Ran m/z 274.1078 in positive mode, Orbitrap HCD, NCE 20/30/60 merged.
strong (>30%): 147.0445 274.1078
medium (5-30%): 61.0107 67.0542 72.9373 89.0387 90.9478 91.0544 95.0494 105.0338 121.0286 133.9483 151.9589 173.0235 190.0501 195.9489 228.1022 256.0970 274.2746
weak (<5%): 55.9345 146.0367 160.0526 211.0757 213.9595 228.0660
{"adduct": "[M+H]+", "formula": "C15H15NO4", "smiles": "O=C(NCC1(O)CCC1)c1cc(=O)c2ccccc2o1"}
